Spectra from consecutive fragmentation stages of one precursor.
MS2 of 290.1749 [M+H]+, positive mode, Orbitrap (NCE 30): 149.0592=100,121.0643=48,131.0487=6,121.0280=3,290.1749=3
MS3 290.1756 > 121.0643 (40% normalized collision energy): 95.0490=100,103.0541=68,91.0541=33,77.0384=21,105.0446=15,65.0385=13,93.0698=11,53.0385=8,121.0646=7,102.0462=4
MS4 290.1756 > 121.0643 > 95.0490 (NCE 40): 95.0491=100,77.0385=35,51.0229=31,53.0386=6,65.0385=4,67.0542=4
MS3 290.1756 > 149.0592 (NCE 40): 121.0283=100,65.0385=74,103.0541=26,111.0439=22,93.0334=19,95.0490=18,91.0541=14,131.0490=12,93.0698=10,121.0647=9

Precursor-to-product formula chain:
C17H24NO3+ -(C9H15NO2)-> C8H9O+ -(C2H2)-> C6H7O+
C17H24NO3+ -(C8H15NO)-> C9H9O2+
formula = C17H23NO3
smiles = CCOc1ccccc1C(=O)N1CCOC2CCCCC21
